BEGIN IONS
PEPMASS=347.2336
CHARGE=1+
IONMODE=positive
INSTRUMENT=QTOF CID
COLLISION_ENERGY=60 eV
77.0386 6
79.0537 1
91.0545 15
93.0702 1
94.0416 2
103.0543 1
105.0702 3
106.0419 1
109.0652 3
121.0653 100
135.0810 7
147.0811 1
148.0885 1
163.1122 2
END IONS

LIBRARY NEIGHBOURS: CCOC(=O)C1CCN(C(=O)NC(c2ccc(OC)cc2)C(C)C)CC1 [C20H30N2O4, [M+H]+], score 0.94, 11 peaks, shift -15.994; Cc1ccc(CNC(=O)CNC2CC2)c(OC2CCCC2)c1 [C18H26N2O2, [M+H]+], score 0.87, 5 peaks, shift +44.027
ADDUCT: [M+H]+
CANDIDATE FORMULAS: C20H30N2O3 (+2.0 ppm), C14H31N6O2P (+4.9 ppm), C20H33ClF2 (+7.0 ppm); 20 CHNOPSFCl formulas within 10 ppm
FORMULA: C20H30N2O3
PRECURSOR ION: C20H31N2O3+
FRAGMENTS: 135.0810 C9H11O+; 121.0653 C8H9O+; 105.0702 C8H9+; 91.0545 C7H7+; 77.0386 C6H5+
DIAGNOSTIC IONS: 91.0545 = benzyl/tropylium, 77.0386 = phenyl
NAME: N-[1-(4-methoxyphenyl)-2-methylpropyl]-2-{5-oxa-8-azaspiro[3.5]nonan-8-yl}acetamide
SMILES: C(=O)(CN1CCOC2(CCC2)C1)NC(c1ccc(OC)cc1)C(C)C
